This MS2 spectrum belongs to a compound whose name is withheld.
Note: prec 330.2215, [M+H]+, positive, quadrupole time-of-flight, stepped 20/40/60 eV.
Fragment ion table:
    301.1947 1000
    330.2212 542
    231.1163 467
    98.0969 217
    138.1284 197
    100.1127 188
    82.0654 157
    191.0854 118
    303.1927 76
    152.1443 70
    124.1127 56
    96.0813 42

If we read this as [M+H]+, the neutral should be 330.2215 - 1.0073 = 329.2142 Da.
16 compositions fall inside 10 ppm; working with C16H31N3O2S (+1.6 ppm; RDBE 3).
How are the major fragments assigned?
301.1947 C15H29N2O2S+, loss of CH3N
231.1163 C10H19N2O2S+, loss of C6H13N
138.1284 C9H16N+, loss of C7H16N2O2S
100.1127 C6H14N+, loss of C10H18N2O2S
98.0969 C6H12N+, loss of C10H20N2O2S
Bond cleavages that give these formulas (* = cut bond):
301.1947 *C(C1CCN(S(=O)(=O)N2CCC(C)CC2)CC1)C(*)(C)C
231.1163 *S(=O)(=O)N1CCC(C2NCC2(C)C)CC1
100.1127 *N1CCC(C)CC1
98.0969 *N1CCC(C)CC1
Structure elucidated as CC1CCN(S(=O)(=O)N2CCC(C3NCC3(C)C)CC2)CC1; its formula is C16H31N3O2S.
